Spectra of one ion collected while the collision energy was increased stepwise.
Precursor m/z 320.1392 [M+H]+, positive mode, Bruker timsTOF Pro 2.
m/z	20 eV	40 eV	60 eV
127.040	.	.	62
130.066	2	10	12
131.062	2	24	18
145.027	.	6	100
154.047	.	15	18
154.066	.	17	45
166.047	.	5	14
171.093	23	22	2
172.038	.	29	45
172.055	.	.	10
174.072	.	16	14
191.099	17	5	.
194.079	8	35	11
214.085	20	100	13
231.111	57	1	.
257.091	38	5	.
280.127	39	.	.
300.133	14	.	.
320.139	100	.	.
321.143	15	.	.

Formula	C14H17F4N3O
Smiles	O=C(NCCF)NC1CCN(c2ccccc2C(F)(F)F)C1
Name	3-(2-fluoroethyl)-1-{1-[2-(trifluoromethyl)phenyl]pyrrolidin-3-yl}urea
